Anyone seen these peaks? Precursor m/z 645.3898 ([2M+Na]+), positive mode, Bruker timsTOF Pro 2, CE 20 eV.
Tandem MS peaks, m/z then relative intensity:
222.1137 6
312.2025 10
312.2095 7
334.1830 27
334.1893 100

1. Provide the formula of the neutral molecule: C19H25N3O
2. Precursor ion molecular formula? C38H50N6NaO2+
3. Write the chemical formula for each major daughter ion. 334.1893 C19H25N3NaO+; 222.1137 C13H15N2Na+
4. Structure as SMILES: N(CC)(CC)C(=O)CN1CC=C(c2c[nH]c3ccccc23)CC1
5. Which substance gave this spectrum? N,N-diethyl-2-[4-(1H-indol-3-yl)-1,2,3,6-tetrahydropyridin-1-yl]acetamide
